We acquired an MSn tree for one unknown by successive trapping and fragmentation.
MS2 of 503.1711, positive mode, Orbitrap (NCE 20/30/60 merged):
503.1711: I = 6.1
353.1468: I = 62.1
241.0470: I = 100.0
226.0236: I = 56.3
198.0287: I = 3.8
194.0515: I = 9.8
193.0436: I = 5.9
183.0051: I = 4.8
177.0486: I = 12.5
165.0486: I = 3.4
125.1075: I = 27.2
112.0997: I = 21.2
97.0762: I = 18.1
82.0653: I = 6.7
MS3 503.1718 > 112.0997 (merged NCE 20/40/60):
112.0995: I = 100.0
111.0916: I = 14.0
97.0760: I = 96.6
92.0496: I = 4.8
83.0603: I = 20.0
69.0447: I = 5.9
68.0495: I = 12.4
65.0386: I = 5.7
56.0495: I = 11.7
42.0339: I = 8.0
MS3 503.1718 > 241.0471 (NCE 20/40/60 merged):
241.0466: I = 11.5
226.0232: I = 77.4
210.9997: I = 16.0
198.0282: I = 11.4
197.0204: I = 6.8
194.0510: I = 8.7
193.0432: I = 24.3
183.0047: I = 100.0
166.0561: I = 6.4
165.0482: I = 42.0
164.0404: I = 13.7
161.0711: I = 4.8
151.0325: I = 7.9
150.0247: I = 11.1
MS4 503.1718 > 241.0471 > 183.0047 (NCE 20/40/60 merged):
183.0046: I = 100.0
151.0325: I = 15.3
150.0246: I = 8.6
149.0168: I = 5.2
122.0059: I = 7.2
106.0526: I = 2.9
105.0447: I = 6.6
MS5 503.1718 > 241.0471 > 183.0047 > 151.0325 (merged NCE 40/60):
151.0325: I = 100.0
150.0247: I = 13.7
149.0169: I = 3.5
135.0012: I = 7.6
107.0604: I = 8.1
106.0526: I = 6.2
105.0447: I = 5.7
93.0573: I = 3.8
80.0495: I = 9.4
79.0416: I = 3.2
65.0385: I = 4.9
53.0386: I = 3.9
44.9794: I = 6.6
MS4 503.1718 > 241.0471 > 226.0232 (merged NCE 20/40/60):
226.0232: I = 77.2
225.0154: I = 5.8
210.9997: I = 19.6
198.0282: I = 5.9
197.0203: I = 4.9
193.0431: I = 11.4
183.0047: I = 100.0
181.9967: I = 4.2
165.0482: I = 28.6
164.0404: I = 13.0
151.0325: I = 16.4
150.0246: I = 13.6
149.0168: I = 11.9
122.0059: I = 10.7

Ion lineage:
C23H31N6OS3+ -(C17H19N4OS3)-> C6H12N2+
C23H31N6OS3+ -(C13H18N4S)-> C10H13N2OS2+ -(C3H6O)-> C7H7N2S2+ -(S)-> C7H7N2S+
C23H31N6OS3+ -(C13H18N4S)-> C10H13N2OS2+ -(CH3)-> C9H10N2OS2+
1. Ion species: [M+H]+
2. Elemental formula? C23H30N6OS3
3. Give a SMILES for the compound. CSc1cc(C)nc(SC)c1NC(=O)CN1CCN(CCSc2nc3ccccc3[nH]2)CC1
